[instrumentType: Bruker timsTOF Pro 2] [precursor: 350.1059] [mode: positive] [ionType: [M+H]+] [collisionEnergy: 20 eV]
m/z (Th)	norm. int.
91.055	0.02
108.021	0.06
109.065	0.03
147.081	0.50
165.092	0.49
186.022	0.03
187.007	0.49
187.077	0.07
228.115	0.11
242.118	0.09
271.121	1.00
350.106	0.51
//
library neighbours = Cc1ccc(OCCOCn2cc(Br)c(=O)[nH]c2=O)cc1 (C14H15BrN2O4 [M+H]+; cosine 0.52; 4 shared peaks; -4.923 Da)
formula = C17H19NO5S
fragments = 271.121 C16H17NO3+, 242.118 C15H16NO2+, 187.007 C7H7O4S+, 147.081 C10H11O+, 109.065 C7H9O+, 108.021 C6H4O2+
smiles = COc1ccc(C2(NC(=O)c3ccc(CS(C)(=O)=O)o3)CC2)cc1
